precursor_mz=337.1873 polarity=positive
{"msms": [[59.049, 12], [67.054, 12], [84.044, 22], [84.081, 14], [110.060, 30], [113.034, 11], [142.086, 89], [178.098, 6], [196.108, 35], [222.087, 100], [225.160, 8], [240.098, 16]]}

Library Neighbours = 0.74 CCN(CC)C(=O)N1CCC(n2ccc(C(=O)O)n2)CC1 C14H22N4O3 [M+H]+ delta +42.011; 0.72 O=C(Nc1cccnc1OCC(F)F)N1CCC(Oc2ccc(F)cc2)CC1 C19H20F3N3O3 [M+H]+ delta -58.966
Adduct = [M+H]+
Formula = C16H24N4O4
Fragments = 222.087 C10H12N3O3+; 196.108 C9H14N3O2+; 142.086 C7H12NO2+
Smiles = CC1CN(C(=O)N2CCC(n3ccc(C(=O)O)n3)CC2)CC(C)O1
Instrument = Orbitrap ID-X
Collision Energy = 30% (normalized)
